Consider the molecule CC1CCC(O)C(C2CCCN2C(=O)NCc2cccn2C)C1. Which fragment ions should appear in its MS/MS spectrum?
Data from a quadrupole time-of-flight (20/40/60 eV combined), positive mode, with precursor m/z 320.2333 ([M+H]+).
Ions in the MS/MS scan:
ion 70.0659: 96
ion 93.0648: 58
ion 94.0655: 479
ion 95.0860: 30
ion 114.0553: 382
ion 149.1329: 87
ion 166.1597: 71
ion 184.1702: 43
ion 192.1388: 104
ion 210.1497: 999
ion 221.1656: 52
ion 239.1760: 137
CCS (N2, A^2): 180.8
